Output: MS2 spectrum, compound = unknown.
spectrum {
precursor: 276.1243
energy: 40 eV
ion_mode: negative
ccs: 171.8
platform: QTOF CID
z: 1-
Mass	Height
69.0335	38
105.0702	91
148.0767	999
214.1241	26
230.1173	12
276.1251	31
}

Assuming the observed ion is [M-H]-, M is 276.1243 + 1.0073 = 277.1316 Da.
15 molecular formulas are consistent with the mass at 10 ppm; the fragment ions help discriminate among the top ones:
C15H19NO4 +0.6 ppm, 100%
C8H19N7O2S -1.9 ppm, 100%
C9H20N5O3P +4.3 ppm, 100%
C8H16FN7O3 +6.2 ppm, 100%
C13H16FN5O -8.3 ppm, 100%
Coverage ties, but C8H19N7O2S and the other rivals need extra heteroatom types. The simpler C15H19NO4 is right (+0.6 ppm; RDBE 7).
Reading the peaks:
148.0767 C9H10NO-, loss of C6H8O3
105.0702 C8H9-, loss of C7H9NO4
69.0335 C4H5O-, loss of C11H13NO3
Substructures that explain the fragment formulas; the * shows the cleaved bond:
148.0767 *N(*)C(=O)c1ccc(C)cc1C
105.0702 *c1ccc(C)cc1C
Taken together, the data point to Cc1ccc(C(=O)N2CCC(O)(C(=O)O)CC2)c(C)c1 (C15H19NO4).
